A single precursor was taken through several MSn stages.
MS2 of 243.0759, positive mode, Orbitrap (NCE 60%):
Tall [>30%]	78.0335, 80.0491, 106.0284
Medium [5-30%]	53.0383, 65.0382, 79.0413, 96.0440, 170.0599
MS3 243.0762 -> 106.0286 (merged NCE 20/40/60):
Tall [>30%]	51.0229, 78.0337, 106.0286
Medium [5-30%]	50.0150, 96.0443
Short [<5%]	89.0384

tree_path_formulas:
C13H11N2O3+ -(C7H7NO2)-> C6H4NO+
adduct	[M+H]+
formula	C13H10N2O3
smiles	c1ccncc1C(=O)Nc1cccc(C(=O)O)c1
